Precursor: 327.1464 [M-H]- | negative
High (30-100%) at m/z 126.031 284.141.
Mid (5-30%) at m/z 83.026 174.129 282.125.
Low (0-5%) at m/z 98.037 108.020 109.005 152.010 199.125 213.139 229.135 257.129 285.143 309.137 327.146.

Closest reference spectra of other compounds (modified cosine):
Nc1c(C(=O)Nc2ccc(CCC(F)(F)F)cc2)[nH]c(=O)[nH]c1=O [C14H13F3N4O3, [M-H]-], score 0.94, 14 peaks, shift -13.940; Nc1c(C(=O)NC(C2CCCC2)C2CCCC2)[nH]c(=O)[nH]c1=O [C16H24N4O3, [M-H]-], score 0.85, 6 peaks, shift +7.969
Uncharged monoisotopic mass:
328.1535
Molecular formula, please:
C17H20N4O3
Precursor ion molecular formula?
C17H19N4O3-
Major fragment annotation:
284.141 C16H18N3O2-, 282.125 C16H16N3O2-, 174.129 C12H16N-, 126.031 C4H4N3O2-, 98.037 C3H4N3O-, 83.026 C3H3N2O-
What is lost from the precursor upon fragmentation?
CHNO (isocyanic acid) to 284.141, CH3NO (formamide (or NH3 + CO)) to 282.125
Known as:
5-amino-N-(3-cyclohexylphenyl)-2,6-dioxo-1,2,3,6-tetrahydropyrimidine-4-carboxamide
Suggested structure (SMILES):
c1c(NC(=O)c2[nH]c(=O)[nH]c(=O)c2N)cccc1C1CCCCC1
Which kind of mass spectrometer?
Bruker timsTOF Pro 2
Which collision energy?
40 eV
CCS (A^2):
187.6
